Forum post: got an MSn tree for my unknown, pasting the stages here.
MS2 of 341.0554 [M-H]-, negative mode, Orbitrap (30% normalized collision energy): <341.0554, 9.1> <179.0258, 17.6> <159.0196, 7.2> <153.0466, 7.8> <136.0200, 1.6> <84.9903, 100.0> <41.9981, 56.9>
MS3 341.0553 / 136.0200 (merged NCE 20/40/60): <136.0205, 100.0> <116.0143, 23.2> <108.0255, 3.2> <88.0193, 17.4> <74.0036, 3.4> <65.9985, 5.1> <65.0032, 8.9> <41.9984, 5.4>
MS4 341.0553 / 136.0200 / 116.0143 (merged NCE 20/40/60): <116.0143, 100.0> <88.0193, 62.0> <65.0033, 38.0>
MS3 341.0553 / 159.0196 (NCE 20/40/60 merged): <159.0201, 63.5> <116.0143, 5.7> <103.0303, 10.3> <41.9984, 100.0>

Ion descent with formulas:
C15H9F4N2O3-, minus C8H6F3NO2 gives C7H3FNO-, minus FH gives C7H2NO-
C15H9F4N2O3-, minus C7H6F4O gives C8H3N2O2-
Which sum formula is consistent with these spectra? C15H10F4N2O3. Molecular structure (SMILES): FC(F)(F)Oc1ccccc1C(=O)Nc1ccc(F)c(C(N)=O)c1.
